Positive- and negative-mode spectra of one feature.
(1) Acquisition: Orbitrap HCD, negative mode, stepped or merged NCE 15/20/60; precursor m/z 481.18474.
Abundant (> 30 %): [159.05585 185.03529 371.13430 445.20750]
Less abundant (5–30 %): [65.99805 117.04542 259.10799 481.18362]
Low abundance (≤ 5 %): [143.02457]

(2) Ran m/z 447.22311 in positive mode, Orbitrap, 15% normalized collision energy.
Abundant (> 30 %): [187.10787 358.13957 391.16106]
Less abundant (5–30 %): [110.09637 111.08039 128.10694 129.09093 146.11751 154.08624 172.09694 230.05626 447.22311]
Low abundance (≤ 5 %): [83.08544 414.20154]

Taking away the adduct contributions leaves 446.2153 from 481.18474 as [M+Cl]-, 446.2158 from 447.22311 as [M+H]+.
{"formula": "C22H30N4O6", "fragments": "from the [M+H]+ precursor, 391.16106 C18H23N4O6+; 358.13957 C18H20N3O5+; 187.10787 C8H15N2O3+; 172.09694 C8H14NO3+; 129.09093 C7H13O2+", "smiles": "CC(C)(C)OC(=O)Nc1ccc(-c2cc(C(=O)NCCCCCCC(=O)NO)no2)cc1"}
